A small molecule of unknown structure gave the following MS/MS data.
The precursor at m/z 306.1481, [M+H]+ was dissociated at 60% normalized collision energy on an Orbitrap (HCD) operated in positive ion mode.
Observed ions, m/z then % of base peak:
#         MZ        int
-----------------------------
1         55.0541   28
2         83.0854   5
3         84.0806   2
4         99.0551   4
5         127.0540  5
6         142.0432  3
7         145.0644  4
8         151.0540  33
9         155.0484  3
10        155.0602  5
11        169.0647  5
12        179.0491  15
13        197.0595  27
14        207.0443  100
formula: C20H19NO2
smiles: CC1CCN(C(=O)c2ccc3c(c2)C(=O)c2ccccc2-3)CC1
